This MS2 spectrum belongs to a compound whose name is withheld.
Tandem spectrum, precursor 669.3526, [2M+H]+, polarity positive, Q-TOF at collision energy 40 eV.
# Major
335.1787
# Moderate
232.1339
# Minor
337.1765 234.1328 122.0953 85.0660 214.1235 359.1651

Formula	C18H26N2O2S
Groups	amide; tertiary amine; thioether; benzene ring
Smiles	C1CCC(CC(=O)Nc2cc(CN3CCSCC3)ccc2C)O1
